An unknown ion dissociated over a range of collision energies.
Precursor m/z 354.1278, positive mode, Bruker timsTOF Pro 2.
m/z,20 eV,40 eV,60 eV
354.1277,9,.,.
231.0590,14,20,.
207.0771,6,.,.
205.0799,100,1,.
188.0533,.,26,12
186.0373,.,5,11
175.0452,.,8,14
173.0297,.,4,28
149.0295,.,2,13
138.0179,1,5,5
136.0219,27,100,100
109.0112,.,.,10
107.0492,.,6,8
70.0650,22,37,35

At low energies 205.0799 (C11H13N2S+) dominates the spectrum; 136.0219 (C7H6NS+) does so at high energies.
- Precursor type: [M+H]+
- Product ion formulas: 231.0590 C12H11N2OS+; 205.0799 C11H13N2S+; 188.0533 C11H10NS+; 186.0373 C11H8NS+; 175.0452 C10H9NS+; 173.0297 C10H7NS+; 149.0295 C8H7NS+; 136.0219 C7H6NS+
- Which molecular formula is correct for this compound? C19H19N3O2S
- Connectivity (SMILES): O=C(NCc1cccc(O)c1)N1CCCC1c1nc2ccccc2s1
- Substance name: 2-(1,3-benzothiazol-2-yl)-N-[(3-hydroxyphenyl)methyl]pyrrolidine-1-carboxamide
